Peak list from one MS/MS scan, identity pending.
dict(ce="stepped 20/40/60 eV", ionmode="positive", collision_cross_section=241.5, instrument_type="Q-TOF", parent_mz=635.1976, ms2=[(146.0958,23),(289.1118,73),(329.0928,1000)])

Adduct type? [2M+Na]+
Enter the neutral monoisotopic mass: 306.1038
Product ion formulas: 329.0928 C15H18N2NaO3S+
Which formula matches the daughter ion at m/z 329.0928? C15H18N2NaO3S+
Chemical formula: C15H18N2O3S
Resolved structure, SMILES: COc1cccc(OC)c1C(=O)NC(C)c1csc(C)n1
